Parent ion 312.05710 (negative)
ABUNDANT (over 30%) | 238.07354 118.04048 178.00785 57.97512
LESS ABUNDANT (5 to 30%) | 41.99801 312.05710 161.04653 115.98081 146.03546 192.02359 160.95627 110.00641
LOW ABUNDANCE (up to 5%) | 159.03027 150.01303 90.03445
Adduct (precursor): [M-H]-. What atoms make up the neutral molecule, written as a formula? C14H11N5O2S. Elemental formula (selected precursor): C14H10N5O2S-. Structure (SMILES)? O=C(CSc1nnc(-c2cccnc2)o1)Nc1ccccn1. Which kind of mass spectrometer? Orbitrap ID-X. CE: merged NCE 20/30/60.
